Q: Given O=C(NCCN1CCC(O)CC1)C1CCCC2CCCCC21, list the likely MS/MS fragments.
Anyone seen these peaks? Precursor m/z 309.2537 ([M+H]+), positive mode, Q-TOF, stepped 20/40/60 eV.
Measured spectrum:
72.045:2[C3H6NO+] 79.055:2[C6H7+] 81.070:16[C6H9+] 95.086:13[C7H11+] 98.061:3[C5H8NO+] 128.108:5[C7H14NO+] 137.133:4[C10H17+] 208.170:100[C13H22NO+] 309.254:86[C18H33N2O2+]
Collision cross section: 180.4
